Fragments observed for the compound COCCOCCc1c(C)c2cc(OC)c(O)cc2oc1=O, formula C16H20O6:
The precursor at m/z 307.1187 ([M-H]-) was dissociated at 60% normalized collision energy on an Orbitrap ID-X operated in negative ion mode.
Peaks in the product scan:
large (above 30% of base peak):
131.0491 [C9H7O-], 144.0568 [C10H8O-], 175.0386 [C10H7O3-], 203.0333 [C11H7O4-], 220.1087 [C13H16O3-]
medium (5-30%):
145.0647 [C10H9O-], 147.0441 [C9H7O2-], 159.0438 [C10H7O2-]
